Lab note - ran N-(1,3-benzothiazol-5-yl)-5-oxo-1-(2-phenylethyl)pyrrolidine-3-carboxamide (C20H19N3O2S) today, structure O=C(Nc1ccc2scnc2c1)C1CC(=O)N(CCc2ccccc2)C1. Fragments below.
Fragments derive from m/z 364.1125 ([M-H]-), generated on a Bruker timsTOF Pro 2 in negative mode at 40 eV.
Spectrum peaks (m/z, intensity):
98.025,0.21 C4H4NO2-; 149.018,1.00 C7H5N2S-; 174.997,0.07 C8H3N2OS-; 203.029,0.58 C10H7N2OS-; 230.016,0.12 C11H6N2O2S-; 231.024,0.78; 260.051,0.95; 364.112,0.08 C20H18N3O2S-
CCS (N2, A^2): 193.8
